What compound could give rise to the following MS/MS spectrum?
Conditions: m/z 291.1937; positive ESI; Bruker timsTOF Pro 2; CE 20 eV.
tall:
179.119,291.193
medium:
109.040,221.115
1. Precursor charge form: [M+H]+
2. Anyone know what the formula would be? C14H22N6O
3. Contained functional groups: amide, pyrazole
4. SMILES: CCC(CC)n1nc(C(=O)N(C)Cc2nnc[nH]2)cc1C
